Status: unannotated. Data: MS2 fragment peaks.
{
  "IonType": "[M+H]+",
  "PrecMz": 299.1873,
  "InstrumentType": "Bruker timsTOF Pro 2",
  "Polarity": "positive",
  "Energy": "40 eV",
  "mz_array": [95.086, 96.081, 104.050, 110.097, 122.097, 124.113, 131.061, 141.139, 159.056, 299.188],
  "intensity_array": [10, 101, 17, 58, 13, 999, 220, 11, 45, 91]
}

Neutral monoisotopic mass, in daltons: 298.1794. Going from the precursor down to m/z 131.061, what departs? C9H16N2O. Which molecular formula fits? C17H22N4O. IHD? 9. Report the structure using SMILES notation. O=C(Cc1cnn2ccccc12)NCC12CCCN1CCC2.
